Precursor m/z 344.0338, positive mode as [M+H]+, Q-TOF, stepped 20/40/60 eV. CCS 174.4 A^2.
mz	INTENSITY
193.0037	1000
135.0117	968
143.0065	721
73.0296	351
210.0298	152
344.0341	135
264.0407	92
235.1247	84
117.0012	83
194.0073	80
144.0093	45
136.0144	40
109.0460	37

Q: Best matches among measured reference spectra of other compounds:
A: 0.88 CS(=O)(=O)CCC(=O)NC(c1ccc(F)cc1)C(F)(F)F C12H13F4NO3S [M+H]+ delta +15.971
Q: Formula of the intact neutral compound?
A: C12H13ClF3NO3S
Q: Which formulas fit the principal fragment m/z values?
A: 210.0298 C8H8ClF3N+, 193.0037 C8H5ClF3+, 135.0117 C4H7O3S+
Q: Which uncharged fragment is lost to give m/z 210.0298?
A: C4H6O3S
Q: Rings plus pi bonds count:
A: 5
Q: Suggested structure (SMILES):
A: CS(=O)(=O)CCC(=O)NC(c1ccc(Cl)cc1)C(F)(F)F
